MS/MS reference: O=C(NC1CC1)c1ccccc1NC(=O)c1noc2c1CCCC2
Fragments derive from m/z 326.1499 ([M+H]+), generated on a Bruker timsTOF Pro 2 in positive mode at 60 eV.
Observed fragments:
77.039: 28 "C6H5+" | 90.034: 100 "C6H4N+" | 92.049: 23 "C6H6N+" | 94.065: 9 "C6H8N+" | 105.035: 7 "C7H5O+" | 120.045: 26 "C7H6NO+" | 122.059: 8 "C7H8NO+" | 130.030: 9 "C8H4NO+" | 146.024: 74 "C8H4NO2+" | 167.075: 8 | 180.081: 8 | 196.075: 9
